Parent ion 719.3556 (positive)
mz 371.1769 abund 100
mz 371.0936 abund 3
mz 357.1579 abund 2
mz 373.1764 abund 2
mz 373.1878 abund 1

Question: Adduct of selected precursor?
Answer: [2M+Na]+
Question: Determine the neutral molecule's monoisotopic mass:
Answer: 348.1849
Question: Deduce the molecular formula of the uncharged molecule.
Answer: C19H25FN2O3
Question: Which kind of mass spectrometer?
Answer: Bruker timsTOF Pro 2
Question: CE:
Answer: 40 eV
Question: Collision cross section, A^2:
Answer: 248.8
